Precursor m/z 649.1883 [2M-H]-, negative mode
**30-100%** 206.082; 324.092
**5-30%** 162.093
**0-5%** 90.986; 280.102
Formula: C15H19NO5S
Precursor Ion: C30H37N2O10S2-
Smiles: CCCN(C(=O)c1cccc(C(=O)O)c1)C1CCS(=O)(=O)C1
Instrument: Bruker timsTOF Pro 2
Collision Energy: 40 eV
Ccs: 246.4
